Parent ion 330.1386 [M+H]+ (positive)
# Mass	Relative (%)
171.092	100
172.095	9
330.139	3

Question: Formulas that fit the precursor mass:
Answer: C16H19N5OS (+0.9 ppm), C8H18ClF2N9O (+6.8 ppm), C10H19ClF3N7 (-8.9 ppm); 43 CHNOPSFCl formulas within 10 ppm
Question: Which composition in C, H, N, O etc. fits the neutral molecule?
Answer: C16H19N5OS
Question: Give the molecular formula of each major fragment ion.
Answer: 171.092 C11H11N2+
Question: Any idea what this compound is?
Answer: 3-(2-methoxyethyl)-N-{[2-methyl-4-(1H-pyrazol-1-yl)phenyl]methyl}-1,2,4-thiadiazol-5-amine
Question: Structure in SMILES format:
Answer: COCCc1nsc(NCc2ccc(-n3cccn3)cc2C)n1
Question: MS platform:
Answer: Bruker timsTOF Pro 2
Question: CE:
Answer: 20 eV
Question: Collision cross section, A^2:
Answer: 180.3
